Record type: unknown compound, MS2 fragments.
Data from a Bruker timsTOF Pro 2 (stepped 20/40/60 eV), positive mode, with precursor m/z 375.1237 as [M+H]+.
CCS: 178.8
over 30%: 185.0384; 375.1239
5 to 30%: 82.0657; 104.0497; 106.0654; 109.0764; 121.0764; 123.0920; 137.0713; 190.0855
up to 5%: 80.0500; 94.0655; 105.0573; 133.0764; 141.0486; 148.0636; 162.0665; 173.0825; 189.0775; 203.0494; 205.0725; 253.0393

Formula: C16H18N6O3S
Smiles: Cc1c(NS(=O)(=O)c2cn3c(n2)CCCC3)cccc1-n1cn[nH]c1=O
